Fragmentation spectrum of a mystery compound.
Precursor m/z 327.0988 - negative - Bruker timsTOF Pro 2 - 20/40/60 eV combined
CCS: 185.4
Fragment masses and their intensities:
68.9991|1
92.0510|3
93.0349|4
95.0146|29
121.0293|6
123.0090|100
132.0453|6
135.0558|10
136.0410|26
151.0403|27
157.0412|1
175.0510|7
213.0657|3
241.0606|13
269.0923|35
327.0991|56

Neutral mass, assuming [M-H]-: 327.0988 + 1.0073 = 328.1061 Da.
Accurate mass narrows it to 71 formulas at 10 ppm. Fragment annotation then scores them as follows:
C17H16N2O5 +0.5 ppm, 100%
C10H16N8O3S -1.6 ppm, 100%
C12H17ClN6O3 +3.1 ppm, 100%
Tie-break: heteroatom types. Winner C17H16N2O5 (+0.5 ppm, RDBE 11); runner-up C10H16N8O3S needs more element kinds.
Here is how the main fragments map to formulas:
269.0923 C15H13N2O3-, loss of C2H2O2
151.0403 C8H7O3-, loss of C9H8N2O2
136.0410 C7H6NO2-, loss of C10H9NO3
123.0090 C6H3O3-, loss of C11H12N2O2
95.0146 C5H3O2-, loss of C12H12N2O3
Match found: C17H16N2O5 / c1cc(C(N)=O)ccc1NC(=O)COc1ccc2c(c1)OCCO2
